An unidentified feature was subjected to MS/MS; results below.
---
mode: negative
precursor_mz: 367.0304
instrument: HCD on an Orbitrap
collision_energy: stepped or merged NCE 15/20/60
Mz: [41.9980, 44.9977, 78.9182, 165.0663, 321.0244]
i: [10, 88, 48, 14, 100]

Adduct [M+HCOO]- -> M = 367.0304 - 44.9982 = 322.0322 Da
Elemental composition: C14H15BrN2O2, +1.6 ppm, RDBE 8.
How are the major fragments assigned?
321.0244 C14H14BrN2O2-, loss of formic acid from the adduct (CH2O2)
165.0663 C8H9N2O2-, loss of C7H7BrO2
78.9182 Br-, loss of C15H16N2O4; bromide
41.9980 CNO-, loss of C14H16BrNO3; cyanate
Best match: Cn1cccc1C(O)CNC(=O)c1ccccc1Br [C14H15BrN2O2]
